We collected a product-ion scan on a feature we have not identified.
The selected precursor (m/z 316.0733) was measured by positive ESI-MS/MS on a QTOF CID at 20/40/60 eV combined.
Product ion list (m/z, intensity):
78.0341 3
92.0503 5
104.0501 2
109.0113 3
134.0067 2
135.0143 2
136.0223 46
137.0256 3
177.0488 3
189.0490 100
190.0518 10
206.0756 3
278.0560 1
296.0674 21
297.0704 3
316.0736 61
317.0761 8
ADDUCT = [M+H]+
NEUTRAL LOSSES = FH (hydrogen fluoride) to 296.0674
FORMULA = C13H12F3N3OS
SMILES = O=C(CC(F)(F)F)NCCc1nc(-c2ccccn2)cs1
NAME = 3,3,3-trifluoro-N-{2-[4-(pyridin-2-yl)-1,3-thiazol-2-yl]ethyl}propanamide
